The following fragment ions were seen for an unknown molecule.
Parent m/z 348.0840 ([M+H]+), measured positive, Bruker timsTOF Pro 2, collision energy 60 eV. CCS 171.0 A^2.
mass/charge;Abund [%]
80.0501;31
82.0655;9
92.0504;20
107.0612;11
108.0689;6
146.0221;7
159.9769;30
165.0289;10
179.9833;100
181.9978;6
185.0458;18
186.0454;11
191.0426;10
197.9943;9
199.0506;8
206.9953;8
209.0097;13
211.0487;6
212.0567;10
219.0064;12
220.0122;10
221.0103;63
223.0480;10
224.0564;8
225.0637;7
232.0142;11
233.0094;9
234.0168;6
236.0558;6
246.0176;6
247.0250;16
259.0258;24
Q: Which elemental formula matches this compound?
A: C13H13ClF3N5O
Q: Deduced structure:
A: COC1CN(c2ncc(C(F)(F)F)cc2Cl)CC1c1c[nH]nn1
